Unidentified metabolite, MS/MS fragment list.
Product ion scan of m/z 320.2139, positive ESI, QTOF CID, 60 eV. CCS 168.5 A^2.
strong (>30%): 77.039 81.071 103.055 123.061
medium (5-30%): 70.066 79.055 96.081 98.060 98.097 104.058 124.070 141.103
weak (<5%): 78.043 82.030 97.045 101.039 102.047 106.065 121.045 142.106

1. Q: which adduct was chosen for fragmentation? [M+H]+
2. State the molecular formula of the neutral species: C18H26FN3O
3. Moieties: secondary amine, urea, benzene ring, pyrrolidine, aryl fluoride
4. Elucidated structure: O=C(NCCC1CCCN1)N(CCc1ccc(F)cc1)C1CC1
